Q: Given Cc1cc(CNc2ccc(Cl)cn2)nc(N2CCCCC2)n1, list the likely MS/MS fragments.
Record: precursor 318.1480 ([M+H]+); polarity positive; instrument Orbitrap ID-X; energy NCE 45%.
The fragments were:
- +++ (>30%): 84.081 [C5H10N+]; 162.103 [C9H12N3+]; 190.134 [C11H16N3+]; 191.142 [C11H17N3+]
- ++ (5-30%): 82.065 [C5H8N+]; 108.068 [C6H8N2+]; 123.079 [C6H9N3+]; 178.134 [C10H16N3+]; 208.064; 260.095; 318.148 [C16H21ClN5+]
- + (<5%): 86.096 [C5H12N+]
